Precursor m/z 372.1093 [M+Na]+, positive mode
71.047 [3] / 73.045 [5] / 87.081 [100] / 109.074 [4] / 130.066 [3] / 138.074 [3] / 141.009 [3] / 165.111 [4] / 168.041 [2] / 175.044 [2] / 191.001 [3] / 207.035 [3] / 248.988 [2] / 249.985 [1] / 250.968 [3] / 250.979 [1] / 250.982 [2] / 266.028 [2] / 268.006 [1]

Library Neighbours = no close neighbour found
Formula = C17H20ClN3O3
Groups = lactam, methoxy, benzene ring, aryl chloride
Smiles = CCC(C)(OC)c1noc(C2CC(=O)N(c3ccccc3Cl)C2)n1
Name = 1-(2-chlorophenyl)-4-[3-(2-methoxybutan-2-yl)-1,2,4-oxadiazol-5-yl]pyrrolidin-2-one
Instrument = Bruker timsTOF Pro 2
Collision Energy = 60 eV
Ccs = 178.9
